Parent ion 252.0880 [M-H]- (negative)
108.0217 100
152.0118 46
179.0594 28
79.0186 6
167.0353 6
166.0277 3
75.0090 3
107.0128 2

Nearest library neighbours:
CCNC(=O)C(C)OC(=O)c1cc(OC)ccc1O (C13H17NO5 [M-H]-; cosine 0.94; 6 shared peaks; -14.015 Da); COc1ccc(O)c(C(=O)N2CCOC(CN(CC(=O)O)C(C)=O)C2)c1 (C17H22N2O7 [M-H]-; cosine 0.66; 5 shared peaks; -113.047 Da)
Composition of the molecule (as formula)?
C12H15NO5
Which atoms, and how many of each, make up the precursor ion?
C12H14NO5-
Top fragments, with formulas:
179.0594 C9H9NO3-, 167.0353 C8H7O4-, 152.0118 C7H4O4-, 108.0217 C6H4O2-, 79.0186 C5H3O-
Key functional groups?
ester; amide; phenol; methoxy; benzene ring
Structure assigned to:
(ethylcarbamoyl)methyl 2-hydroxy-5-methoxybenzoate
Translate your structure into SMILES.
CCNC(=O)COC(=O)c1cc(OC)ccc1O
Instrument:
Bruker timsTOF Pro 2
Collision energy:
40 eV
CCS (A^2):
156.5
